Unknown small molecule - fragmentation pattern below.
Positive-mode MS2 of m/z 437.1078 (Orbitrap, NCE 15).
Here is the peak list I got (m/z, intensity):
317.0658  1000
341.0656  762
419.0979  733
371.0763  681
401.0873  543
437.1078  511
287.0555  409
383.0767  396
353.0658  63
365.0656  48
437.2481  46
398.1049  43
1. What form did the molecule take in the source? [M+H]+
2. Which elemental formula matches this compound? C20H20O11
3. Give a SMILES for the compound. COc1c(O)ccc2c(=O)c3c(O)c(C4OC(CO)C(O)C(O)C4O)c(O)cc3oc12
4. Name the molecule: Irisxanthone
